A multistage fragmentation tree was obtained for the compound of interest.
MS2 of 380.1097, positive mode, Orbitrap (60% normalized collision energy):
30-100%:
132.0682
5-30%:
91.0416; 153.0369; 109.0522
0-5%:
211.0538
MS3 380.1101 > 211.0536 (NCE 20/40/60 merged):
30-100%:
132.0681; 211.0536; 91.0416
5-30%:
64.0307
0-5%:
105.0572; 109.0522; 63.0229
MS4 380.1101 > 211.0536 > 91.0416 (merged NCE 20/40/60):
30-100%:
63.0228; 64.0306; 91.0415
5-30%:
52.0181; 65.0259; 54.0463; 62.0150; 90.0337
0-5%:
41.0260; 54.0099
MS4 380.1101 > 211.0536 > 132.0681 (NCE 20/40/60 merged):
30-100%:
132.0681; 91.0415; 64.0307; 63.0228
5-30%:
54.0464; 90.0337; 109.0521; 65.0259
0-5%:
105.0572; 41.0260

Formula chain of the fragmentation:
C17H22N3O3S2+ -(C8H11NOS)-> C9H11N2O2S+ -(C3H6NO2S)-> C6H5N+
C17H22N3O3S2+ -(C8H11NOS)-> C9H11N2O2S+ -(CH3O2S)-> C8H8N2+
Question: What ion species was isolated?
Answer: [M+H]+
Question: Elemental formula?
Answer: C17H21N3O3S2
Question: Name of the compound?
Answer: N-(4-{N-[(5-propyl-3-thienyl)carbonyl]ethanehydrazonoyl}phenyl)methanesulfonamide
Question: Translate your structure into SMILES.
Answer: CCCc1cc(C(=O)NN=C(C)c2ccc(NS(C)(=O)=O)cc2)cs1
